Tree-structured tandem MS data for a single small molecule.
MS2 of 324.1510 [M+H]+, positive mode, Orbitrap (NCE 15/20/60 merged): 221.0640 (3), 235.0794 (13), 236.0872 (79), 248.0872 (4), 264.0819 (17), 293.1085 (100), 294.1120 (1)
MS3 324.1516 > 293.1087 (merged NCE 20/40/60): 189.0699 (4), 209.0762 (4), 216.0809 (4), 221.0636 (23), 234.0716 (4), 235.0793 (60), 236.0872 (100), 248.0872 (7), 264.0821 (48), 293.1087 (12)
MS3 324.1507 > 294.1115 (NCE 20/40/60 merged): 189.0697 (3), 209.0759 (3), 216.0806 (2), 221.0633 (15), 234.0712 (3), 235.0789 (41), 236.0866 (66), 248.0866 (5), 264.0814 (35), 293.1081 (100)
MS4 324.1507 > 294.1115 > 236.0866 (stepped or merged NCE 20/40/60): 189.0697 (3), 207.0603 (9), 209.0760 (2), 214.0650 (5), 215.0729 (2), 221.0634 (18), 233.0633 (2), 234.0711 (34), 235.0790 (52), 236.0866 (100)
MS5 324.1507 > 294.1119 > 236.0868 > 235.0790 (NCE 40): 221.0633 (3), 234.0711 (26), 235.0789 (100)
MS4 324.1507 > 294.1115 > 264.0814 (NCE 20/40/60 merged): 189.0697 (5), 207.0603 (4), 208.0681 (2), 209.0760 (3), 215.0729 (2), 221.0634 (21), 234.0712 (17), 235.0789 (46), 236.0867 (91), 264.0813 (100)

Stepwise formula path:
C19H19FN3O+ -(CH5N)-> C18H14FN2O+
{"formula": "C19H18FN3O", "class": "Indoles and derivatives / Indoles", "smiles": "c1(CNC)ccc(-c2[nH]c3cc(F)cc4c3c2CCNC4=O)cc1", "name": "Rucaparib"}
